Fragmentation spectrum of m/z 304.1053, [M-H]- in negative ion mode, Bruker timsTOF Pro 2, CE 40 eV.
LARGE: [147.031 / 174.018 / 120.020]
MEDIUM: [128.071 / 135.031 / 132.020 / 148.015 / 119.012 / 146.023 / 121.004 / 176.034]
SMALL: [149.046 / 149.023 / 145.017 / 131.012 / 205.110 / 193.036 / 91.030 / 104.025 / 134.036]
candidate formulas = C13H15N5O4 (+0.6 ppm), C8H18F3N5O2S (-2.5 ppm), C10H19ClF3N3O2 (+2.6 ppm), C8H16ClN9O2 (+3.4 ppm); 35 CHNOPSFCl formulas within 10 ppm
formula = C13H15N5O4
fragments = 147.031 C6H3N4O-, 135.031 C5H3N4O-, 132.020 C6H2N3O-, 128.071 C6H10NO2-, 120.020 C5H2N3O-
rdbe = 9
smiles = CC1CCC(C(=O)O)N1C(=O)Cn1[nH]cc2c(=O)ncnc1-2
